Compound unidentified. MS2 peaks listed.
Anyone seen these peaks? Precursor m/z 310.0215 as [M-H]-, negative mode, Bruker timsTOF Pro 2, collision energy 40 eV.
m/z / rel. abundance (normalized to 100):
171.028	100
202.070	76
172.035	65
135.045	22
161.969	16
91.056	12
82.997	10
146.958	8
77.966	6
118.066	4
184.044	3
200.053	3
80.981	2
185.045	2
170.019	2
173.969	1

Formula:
C13H13NO4S2
Known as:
3-[2-(thiophene-2-sulfonamido)ethyl]benzoic acid
Write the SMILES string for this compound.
N(CCc1cccc(C(=O)O)c1)S(=O)(=O)c1cccs1
